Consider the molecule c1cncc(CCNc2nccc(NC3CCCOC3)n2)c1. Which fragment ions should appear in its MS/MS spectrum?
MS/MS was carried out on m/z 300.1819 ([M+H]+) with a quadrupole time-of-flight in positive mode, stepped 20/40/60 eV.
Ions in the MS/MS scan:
77.039   5 C6H5+, 78.034   8 C5H4N+, 94.041   3 C4H4N3+, 106.066   100 C7H8N+, 111.067   23 C4H7N4+, 123.067   4 C5H7N4+, 195.125   43 C9H15N4O+, 300.182   96 C16H22N5O+
CCS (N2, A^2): 173.7
